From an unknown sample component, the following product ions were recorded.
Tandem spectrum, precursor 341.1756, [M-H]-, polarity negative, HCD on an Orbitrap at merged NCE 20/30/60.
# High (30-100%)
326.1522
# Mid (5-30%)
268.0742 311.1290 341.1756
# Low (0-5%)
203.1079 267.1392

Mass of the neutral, [M-H]- basis: 341.1756 + 1.0073 = 342.1829 Da
At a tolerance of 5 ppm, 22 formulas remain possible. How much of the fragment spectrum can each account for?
C19H28F2OS 0.0 ppm, 94%
C9H27ClN10S -0.2 ppm, 94%
C21H26O4 -0.7 ppm, 100%
The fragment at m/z 267.1392 argues against C19H28F2OS, since only C21H26O4 gives a fit, namely C18H19O2-.
C21H26O4 explains the most fragment signal, so it is taken as the formula (-0.7 ppm, 9 rings plus double bonds).
Working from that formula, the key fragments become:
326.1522 C20H22O4-, loss of a methyl radical (CH3)
311.1290 C19H19O4-, loss of C2H6
268.0742 C16H12O4-, loss of C5H13
267.1392 C18H19O2-, loss of C3H6O2
203.1079 C13H15O2-, loss of C8H10O2
Chemical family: Steroids and steroid derivatives
Record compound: Neotriptophenolide [C21H26O4] COc1c(C(C)C)cc(O)c2c1CCC1C3=C(CCC21C)C(=O)OC3
Exact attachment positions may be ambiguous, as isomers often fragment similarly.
